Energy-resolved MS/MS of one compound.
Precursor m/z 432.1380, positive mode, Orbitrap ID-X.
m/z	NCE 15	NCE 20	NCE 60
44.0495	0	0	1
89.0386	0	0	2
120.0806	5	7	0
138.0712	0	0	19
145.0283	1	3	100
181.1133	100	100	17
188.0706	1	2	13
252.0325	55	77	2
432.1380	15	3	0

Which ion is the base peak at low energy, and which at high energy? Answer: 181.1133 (C10H14FN2+) and 145.0283 (C9H5O2+), respectively.
Which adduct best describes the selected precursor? [M+H]+. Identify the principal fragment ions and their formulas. 252.0325 C11H10NO4S+, 188.0706 C11H10NO2+, 181.1133 C10H14FN2+, 145.0283 C9H5O2+, 138.0712 C8H9FN+. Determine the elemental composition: C21H22FN3O4S. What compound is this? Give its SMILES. c1ccc(N2CCN(S(=O)(=O)CCNC(=O)c3cc4ccccc4o3)CC2)c(F)c1.
